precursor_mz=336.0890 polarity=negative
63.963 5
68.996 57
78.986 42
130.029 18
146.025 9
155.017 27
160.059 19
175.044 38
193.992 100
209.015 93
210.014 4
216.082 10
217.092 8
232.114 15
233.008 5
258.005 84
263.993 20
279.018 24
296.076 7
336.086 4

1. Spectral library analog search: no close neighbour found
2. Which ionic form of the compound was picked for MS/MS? [M-H]-
3. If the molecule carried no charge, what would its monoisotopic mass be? 337.0959
4. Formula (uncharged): C14H18F3NO3S
5. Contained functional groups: amide, sulfone, benzene ring, trifluoromethyl
6. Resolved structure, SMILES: CC(C)(C)C(NC(=O)c1cccc(S(C)(=O)=O)c1)C(F)(F)F
7. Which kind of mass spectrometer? Bruker timsTOF Pro 2
8. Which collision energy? 40 eV
9. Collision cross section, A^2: 174.6
